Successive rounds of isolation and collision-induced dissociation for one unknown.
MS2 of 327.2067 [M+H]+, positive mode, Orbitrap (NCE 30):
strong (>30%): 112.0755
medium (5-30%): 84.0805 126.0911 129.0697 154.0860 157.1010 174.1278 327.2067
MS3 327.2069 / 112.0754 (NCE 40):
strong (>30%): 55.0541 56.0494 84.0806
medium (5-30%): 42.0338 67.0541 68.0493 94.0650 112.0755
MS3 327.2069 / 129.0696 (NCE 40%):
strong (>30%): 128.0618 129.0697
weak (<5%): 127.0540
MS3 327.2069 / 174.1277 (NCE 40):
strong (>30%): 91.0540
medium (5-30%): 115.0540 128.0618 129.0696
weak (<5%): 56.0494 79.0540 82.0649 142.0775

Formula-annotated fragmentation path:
C20H27N2O2+, minus C14H17NO gives C6H10NO+
C20H27N2O2+, minus C10H18N2O2 gives C10H9+
C20H27N2O2+, minus C8H11NO2 gives C12H16N+
Molecular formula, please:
C20H26N2O2
Elucidated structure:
N1(C(C)=O)CCC(C(=O)N2CC3(CC(c4ccccc4)C3)C2)CC1
